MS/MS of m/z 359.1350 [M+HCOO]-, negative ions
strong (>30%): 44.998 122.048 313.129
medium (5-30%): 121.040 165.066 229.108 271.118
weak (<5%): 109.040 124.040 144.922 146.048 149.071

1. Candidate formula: C16H18N4O3
2. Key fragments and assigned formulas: 313.129 C16H17N4O3-, 271.118 C14H15N4O2-, 122.048 C6H6N2O-
3. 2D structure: CC(=O)Nc1ccc(Oc2ccc(NC(C)=O)c(N)c2)cc1N
4. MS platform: Orbitrap ID-X
5. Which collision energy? NCE 15/20/60 merged
